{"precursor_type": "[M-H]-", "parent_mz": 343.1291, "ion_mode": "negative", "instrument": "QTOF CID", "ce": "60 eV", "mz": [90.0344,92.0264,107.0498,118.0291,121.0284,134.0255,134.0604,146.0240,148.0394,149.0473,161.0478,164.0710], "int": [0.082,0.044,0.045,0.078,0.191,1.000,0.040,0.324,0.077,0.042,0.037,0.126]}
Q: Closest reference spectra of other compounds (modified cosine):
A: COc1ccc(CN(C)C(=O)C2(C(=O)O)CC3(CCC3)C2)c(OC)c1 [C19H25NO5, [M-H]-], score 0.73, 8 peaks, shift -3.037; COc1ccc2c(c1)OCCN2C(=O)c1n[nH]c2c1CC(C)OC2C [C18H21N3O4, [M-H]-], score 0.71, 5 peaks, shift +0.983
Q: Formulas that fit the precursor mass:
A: C18H20N2O5 (-2.5 ppm), C8H22Cl2N10O (+2.5 ppm), C13H24Cl2F2N4 (+5.1 ppm); 71 CHNOPSFCl formulas within 10 ppm
Q: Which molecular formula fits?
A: C18H20N2O5
Q: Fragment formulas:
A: 164.0710 C9H10NO2-, 146.0240 C8H4NO2-, 134.0255 C7H4NO2-, 121.0284 C7H5O2-, 90.0344 C6H4N-
Q: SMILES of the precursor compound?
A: COc1ccc(CN(C)C(=O)c2ccc(C(=O)O)c(C)n2)c(OC)c1
Q: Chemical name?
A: 6-{[(2,4-dimethoxyphenyl)methyl](methyl)carbamoyl}-2-methylpyridine-3-carboxylic acid
